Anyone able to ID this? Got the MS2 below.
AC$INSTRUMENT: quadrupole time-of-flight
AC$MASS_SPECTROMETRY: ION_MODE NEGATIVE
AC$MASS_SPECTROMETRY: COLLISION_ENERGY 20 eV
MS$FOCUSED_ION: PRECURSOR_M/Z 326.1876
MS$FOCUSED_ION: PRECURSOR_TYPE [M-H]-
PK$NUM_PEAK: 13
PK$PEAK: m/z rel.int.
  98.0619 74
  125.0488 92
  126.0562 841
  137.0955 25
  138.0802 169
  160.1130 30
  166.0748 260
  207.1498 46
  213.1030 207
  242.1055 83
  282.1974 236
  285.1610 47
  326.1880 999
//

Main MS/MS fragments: 282.1974 C18H24N3-, 242.1055 C14H14N2O2-, 166.0748 C8H10N2O2-, 138.0802 C7H10N2O-, 98.0619 C5H8NO-. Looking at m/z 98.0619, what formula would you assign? C5H8NO-. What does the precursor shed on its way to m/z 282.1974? CO2. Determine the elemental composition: C19H25N3O2. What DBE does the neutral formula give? 9. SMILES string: c1cccc(C2CCCCN2C(=O)Nc2c(C)noc2C(C)C)c1.
